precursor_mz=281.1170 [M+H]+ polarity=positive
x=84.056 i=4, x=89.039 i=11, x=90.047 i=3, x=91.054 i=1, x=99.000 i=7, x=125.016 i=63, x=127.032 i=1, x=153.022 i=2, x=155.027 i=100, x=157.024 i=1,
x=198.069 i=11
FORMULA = C13H17ClN4O
DIAGNOSTIC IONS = 125.016 = chlorobenzyl
SMILES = COc1cc(Cl)ccc1CNC(C)c1ncnn1C
INSTRUMENT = Bruker timsTOF Pro 2
COLLISION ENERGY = stepped 20/40/60 eV
CCS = 164.4
